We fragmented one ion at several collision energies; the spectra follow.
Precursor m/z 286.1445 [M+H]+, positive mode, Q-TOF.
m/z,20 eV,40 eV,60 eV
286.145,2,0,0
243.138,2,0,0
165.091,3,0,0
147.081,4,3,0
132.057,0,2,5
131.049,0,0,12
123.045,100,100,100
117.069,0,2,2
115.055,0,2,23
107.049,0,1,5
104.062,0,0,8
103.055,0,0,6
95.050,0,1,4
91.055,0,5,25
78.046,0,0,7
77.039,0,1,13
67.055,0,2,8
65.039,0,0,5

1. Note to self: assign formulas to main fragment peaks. 131.049 C9H7O+; 123.045 C7H7O2+; 115.055 C9H7+; 91.055 C7H7+; 77.039 C6H5+
2. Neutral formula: C17H19NO3
3. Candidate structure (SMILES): C1CC1(NC(=O)c1oc(C)cc1C)c1ccc(OC)cc1
